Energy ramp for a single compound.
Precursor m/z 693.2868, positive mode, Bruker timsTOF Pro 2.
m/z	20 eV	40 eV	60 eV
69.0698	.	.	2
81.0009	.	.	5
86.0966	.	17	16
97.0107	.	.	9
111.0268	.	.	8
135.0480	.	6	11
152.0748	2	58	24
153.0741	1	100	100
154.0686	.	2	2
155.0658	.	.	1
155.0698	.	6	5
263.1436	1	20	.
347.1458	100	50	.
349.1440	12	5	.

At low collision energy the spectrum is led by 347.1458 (C15H27N2O3S2+); at high energy, 153.0741 (C9H13S+) takes over.
Adduct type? [2M+H]+. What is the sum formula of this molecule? C15H26N2O3S2. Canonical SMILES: CC(CCS(C)(=O)=O)NC(=O)NC(c1cccs1)C(C)(C)C.
